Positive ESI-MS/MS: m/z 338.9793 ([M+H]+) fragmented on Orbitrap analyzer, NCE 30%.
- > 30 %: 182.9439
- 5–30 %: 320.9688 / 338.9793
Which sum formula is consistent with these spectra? C13H11BrN2O2S
Which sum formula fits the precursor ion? C13H12BrN2O2S+
Loss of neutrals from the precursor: H2O (water) to 320.9688
Functional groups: amide, benzene ring, thiazole, aryl bromide
Structure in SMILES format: O=C(Nc1nc2c(s1)COCC2)c1ccccc1Br
